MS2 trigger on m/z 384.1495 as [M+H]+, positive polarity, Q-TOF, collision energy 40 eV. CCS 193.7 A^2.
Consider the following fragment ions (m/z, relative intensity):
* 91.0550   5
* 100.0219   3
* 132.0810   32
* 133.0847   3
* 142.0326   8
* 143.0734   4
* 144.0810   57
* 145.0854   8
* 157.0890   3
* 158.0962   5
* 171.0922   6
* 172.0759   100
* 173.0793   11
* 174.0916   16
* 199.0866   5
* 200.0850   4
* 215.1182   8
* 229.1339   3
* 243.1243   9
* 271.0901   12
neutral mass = 383.1416
precursor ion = C19H22N5O2S+
fragments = 243.1243 C13H15N4O+, 142.0326 C6H8NOS+, 91.0550 C7H7+
formula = C19H21N5O2S
rdbe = 12
groups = amide, benzene ring, morpholine, thiazole
smiles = c1(C)c(C(=O)N2CCOCC2c2nc(C)cs2)nnn1-c1ccc(C)cc1
name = 3-(4-methyl-1,3-thiazol-2-yl)-4-[5-methyl-1-(4-methylphenyl)-1H-1,2,3-triazole-4-carbonyl]morpholine
